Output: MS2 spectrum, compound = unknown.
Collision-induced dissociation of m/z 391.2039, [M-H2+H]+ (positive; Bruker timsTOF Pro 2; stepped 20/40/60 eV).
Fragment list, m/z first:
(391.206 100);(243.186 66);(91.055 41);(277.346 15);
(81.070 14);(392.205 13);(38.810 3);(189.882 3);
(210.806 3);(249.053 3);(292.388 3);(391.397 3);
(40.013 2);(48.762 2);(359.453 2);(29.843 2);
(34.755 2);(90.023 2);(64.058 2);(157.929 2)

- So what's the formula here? C21H32N2O3S
- What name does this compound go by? 4-({8-benzyl-2,8-diazaspiro[4.5]decan-2-yl}methyl)-4-hydroxy-1lambda6-thiane-1,1-dione
- Structure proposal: O=S1(=O)CCC(O)(CN2CCC3(CCN(Cc4ccccc4)CC3)C2)CC1
